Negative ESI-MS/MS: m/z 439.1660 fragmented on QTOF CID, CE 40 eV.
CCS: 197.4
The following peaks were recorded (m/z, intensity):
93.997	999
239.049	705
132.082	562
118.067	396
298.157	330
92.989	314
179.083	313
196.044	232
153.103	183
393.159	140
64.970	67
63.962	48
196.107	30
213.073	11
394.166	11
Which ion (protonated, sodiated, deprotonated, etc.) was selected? [M+HCOO]-
What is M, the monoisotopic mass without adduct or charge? 394.1675
Write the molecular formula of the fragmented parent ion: C19H27N4O6S-
Major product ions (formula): 298.157 C17H20N3O2-, 239.049 C10H11N2O3S-, 196.044 C9H10NO2S-, 179.083 C9H11N2O2-, 132.082 C9H10N-, 118.067 C8H8N-, 93.997 CH4NO2S-, 92.989 CH3NO2S-
Can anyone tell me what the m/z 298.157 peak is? C17H20N3O2-
The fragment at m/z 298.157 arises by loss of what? C2H7NO4S
Proposed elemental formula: C18H26N4O4S
How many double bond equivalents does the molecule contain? 8
What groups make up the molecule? lactam; sulfonamide; urea; benzene ring; piperidine
Best-matching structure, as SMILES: CNS(=O)(=O)Cc1ccc(CNC(=O)N2CCCC3C(=O)N(C)CC32)cc1
